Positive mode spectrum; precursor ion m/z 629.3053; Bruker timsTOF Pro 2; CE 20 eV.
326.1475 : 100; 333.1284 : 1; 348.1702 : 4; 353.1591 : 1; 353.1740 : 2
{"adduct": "[2M+Na]+", "formula": "C16H21N3O3", "fragments": "326.1475 C16H21N3NaO3+"}
